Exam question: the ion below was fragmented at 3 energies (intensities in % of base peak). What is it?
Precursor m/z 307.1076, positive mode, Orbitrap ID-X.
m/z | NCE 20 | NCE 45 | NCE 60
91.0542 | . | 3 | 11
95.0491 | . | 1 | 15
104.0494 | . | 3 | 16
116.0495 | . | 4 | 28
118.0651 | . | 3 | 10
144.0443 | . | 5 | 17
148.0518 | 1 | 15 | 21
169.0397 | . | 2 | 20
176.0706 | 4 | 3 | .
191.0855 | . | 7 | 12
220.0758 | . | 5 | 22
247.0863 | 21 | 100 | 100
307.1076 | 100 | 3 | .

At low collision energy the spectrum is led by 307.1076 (C18H15N2O3+); at high energy, 247.0863 (C16H11N2O+) takes over.
adduct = [M+H]+
fragments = 247.0863 C16H11N2O+; 169.0397 C10H5N2O+
formula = C18H14N2O3
smiles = c1cccc(-c2nn(CC(=O)OC)c3c2oc2ccccc23)c1
name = methyl (3-phenyl-1H-[1]benzofuro[3,2-c]pyrazol-1-yl)acetate
